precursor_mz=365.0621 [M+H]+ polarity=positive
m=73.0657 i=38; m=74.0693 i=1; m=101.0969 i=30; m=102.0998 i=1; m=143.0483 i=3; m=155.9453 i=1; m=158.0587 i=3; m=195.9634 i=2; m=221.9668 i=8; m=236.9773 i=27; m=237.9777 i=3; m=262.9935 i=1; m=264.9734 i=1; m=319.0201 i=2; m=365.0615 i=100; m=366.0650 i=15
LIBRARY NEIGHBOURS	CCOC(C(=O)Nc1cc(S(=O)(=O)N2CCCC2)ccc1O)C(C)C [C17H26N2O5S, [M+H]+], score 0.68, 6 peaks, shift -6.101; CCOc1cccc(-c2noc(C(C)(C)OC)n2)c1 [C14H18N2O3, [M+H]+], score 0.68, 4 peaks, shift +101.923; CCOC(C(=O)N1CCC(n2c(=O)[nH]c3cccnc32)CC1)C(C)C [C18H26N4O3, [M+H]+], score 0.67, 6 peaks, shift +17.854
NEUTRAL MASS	364.0535
FORMULA	C15H17BrN4O2
FRAGMENTS	236.9773 C8H6BrN4+; 101.0969 C6H13O+; 73.0657 C4H9O+
GROUPS	pyridine; imidazole; aryl bromide
SMILES	CCOC(c1nc(-c2cn3ccc(Br)cc3n2)no1)C(C)C
INSTRUMENT	Bruker timsTOF Pro 2
COLLISION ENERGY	20/40/60 eV combined
